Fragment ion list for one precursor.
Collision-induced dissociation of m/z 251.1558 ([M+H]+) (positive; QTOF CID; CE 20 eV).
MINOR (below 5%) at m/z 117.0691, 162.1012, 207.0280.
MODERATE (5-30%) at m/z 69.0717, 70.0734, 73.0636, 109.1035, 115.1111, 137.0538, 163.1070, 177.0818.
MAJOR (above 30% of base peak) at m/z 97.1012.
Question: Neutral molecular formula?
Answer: C14H19FN2O
Question: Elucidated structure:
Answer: c1c(C#N)ccc(NC(CC)CC(C)CO)c1F
